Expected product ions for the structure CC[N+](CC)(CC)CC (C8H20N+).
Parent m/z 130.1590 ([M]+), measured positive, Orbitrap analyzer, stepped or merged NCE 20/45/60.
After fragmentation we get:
peak_mz | 58.065 | 86.096 | 100.112 | 130.159
Intensity | 10 | 98 | 9 | 100
ann | - | C5H12N+ | C6H14N+ | C8H20N+
